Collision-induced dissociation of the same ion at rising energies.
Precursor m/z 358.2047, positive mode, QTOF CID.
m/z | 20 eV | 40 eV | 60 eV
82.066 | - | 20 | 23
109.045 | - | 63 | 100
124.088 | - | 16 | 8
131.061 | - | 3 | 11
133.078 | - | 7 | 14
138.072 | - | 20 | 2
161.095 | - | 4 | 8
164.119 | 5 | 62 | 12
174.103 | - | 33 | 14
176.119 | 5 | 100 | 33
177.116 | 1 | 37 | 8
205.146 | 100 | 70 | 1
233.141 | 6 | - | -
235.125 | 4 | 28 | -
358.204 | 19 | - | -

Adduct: [M+H]+
Fragments: 235.125 C13H16FN2O+; 138.072 C8H9FN+; 109.045 C7H6F+; 82.066 C5H8N+
Formula: C19H24FN5O
Smiles: CN(C)c1ccc(C2CCCN2CC(=O)NCc2ccccc2F)nn1
